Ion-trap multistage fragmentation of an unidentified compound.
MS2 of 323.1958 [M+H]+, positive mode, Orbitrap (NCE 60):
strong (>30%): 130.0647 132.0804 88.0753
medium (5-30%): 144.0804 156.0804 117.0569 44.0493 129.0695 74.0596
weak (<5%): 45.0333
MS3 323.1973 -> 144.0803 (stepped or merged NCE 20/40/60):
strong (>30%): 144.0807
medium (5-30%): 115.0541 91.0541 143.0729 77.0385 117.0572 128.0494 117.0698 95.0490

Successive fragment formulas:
C17H27N2O4+ -(C7H17NO4)-> C10H10N+
Q: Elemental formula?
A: C17H26N2O4
Q: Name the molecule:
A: 1-[(2-HYDROXY-3-METHOXYPROPYL)(2-HYDROXYETHYL)AMINO]-3-(1H-INDOL-1-YL)PROPAN-2-OL
Q: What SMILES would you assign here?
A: COCC(O)CN(CCO)CC(O)Cn1ccc2ccccc21
